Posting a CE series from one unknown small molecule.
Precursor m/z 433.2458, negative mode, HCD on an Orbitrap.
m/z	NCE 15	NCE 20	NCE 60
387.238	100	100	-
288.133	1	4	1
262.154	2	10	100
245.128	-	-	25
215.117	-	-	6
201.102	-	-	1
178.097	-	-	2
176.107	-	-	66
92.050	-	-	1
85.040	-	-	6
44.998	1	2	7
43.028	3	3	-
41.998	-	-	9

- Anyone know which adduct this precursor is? [M+HCOO]-
- What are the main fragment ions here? 387.238 C21H31N4O3-, 176.107 C9H12N4-
- Which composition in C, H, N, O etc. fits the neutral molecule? C21H32N4O3
- Can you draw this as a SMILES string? CC(C)(C)C(=O)Nc1ccc(C(=O)NCCNC(=O)NC2CCCCC2)cc1
